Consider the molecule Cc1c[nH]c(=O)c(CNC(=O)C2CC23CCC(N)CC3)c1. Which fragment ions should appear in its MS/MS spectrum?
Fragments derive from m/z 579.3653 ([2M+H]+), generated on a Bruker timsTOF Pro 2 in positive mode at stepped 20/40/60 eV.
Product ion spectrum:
    (122.061 | 15) C7H8NO+
    (139.087 | 7) C7H11N2O+
    (152.108 | 4) C9H14NO+
    (273.161 | 5) C16H21N2O2+
    (290.187 | 100) C16H24N3O2+
